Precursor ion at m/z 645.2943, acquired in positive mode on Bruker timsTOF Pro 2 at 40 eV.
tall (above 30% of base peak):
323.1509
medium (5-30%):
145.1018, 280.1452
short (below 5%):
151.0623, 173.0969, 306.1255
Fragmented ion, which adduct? [2M+H]+
How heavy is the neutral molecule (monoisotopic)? 322.1430
What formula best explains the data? C18H18N4O2
MS2 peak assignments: 323.1509 C18H19N4O2+, 280.1452 C17H18N3O+, 151.0623 C6H7N4O+, 145.1018 C11H13+
Best-matching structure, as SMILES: NC(=O)c1c[nH]c(-c2noc(C3CCc4ccccc4CC3)n2)c1
Compound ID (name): 5-(5-{6,7,8,9-tetrahydro-5H-benzo[7]annulen-7-yl}-1,2,4-oxadiazol-3-yl)-1H-pyrrole-3-carboxamide
